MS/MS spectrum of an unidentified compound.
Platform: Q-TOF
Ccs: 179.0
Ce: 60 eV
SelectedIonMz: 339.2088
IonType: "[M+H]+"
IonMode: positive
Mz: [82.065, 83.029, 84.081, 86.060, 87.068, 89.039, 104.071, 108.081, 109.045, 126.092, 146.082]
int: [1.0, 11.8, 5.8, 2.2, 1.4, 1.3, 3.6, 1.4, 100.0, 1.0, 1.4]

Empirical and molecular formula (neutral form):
C18H27FN2O3
What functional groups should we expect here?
amide, tertiary amine, benzene ring, morpholine, aryl fluoride
Structure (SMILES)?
CN(C)C(=O)COCC1CN(Cc2ccccc2F)CC(C)(C)O1
